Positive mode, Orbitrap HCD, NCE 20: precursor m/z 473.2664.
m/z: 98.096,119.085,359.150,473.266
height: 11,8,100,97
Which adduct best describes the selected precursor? [M+H]+
What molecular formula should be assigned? C27H32N6O2
Please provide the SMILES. COc1cc(C(=O)N2CC(N)CCC2C)cc2nc(-c3cc4cccnc4n3CC3CC3)n(C)c12
